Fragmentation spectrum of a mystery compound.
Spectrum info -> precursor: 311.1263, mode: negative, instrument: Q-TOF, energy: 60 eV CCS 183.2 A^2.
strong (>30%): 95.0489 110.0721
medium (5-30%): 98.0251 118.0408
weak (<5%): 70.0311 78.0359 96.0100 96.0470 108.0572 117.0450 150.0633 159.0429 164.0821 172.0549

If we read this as [M-H]-, the neutral should be 311.1263 + 1.0073 = 312.1336 Da.
Taking C15H16N6O2 from the 39 candidates at 10 ppm (+0.3 ppm error, RDBE 11).
Candidate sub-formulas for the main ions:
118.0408 C6H4N3-, loss of C9H11N3O2
110.0721 C5H8N3-, loss of C10H7N3O2
78.0359 C5H4N-, loss of C10H11N5O2
Substructure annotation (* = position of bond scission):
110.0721 *Nc1cc(C)nn1C
78.0359 *c1ccncc1
Everything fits Cc1cc(NC(=O)CCc2nc(-c3ccncc3)no2)n(C)n1, a C15H16N6O2 molecule.
